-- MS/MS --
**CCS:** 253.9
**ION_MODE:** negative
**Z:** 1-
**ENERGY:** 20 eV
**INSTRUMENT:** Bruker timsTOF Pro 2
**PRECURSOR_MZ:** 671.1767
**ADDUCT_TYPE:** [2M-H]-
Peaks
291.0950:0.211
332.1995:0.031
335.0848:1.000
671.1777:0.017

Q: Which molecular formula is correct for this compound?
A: C16H14F2N2O4
Q: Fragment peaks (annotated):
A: 335.0848 C16H13F2N2O4-; 291.0950 C15H13F2N2O2-
Q: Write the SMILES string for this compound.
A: c1cc(C(=O)NC2CCN(c3c(F)cccc3F)C2)oc1C(=O)O
